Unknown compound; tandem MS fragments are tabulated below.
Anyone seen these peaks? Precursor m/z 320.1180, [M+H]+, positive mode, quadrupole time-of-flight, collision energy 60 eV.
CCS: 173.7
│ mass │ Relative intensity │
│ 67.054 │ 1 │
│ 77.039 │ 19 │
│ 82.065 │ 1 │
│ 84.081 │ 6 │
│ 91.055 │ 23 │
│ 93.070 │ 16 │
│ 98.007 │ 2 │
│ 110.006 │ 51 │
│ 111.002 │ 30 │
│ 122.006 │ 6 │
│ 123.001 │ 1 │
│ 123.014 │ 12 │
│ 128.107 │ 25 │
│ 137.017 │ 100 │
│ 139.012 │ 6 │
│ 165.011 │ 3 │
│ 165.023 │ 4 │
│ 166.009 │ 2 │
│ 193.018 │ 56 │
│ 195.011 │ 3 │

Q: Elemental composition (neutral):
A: C14H17N5O2S
Q: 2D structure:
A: O=C(Nc1c[nH]nc1-c1nccs1)N1C2CCC1CC(O)C2
